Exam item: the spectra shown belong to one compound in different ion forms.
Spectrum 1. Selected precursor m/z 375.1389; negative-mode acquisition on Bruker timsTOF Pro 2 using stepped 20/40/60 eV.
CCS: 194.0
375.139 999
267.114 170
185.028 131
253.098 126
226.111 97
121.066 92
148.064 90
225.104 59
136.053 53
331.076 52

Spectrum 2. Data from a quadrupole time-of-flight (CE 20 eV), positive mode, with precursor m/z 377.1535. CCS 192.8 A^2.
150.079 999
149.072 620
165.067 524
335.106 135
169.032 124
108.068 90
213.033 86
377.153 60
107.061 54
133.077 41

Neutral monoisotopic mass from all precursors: 376.1462 from 375.1389 as [M-H]-, 376.1462 from 377.1535 as [M+H]+.
FORMULA	C19H24N2O4S
FRAGMENTS	from the [M+H]+ precursor, 335.106 C16H19N2O4S+; 169.032 C8H9O2S+; 150.079 C8H10N2O+; 149.072 C8H9N2O+; 108.068 C6H8N2+
SMILES	CCCOc1cc(C)c(C)cc1S(=O)(=O)Nc1ccc(NC(C)=O)cc1
